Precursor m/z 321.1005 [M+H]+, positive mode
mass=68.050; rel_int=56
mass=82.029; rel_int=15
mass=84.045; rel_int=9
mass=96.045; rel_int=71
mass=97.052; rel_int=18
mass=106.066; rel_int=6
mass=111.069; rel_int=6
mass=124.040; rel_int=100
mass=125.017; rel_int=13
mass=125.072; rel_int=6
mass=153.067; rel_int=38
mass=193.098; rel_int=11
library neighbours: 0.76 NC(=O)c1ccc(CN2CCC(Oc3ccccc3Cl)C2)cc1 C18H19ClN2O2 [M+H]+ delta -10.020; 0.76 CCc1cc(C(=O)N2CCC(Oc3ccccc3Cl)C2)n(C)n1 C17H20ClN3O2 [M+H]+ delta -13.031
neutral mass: 320.0928
formula: C16H17ClN2O3
smiles: Cc1nc(C)c(C(=O)N2CCC(Oc3cccc(Cl)c3)C2)o1
instrument: Bruker timsTOF Pro 2
collision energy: 60 eV
ccs: 178.3
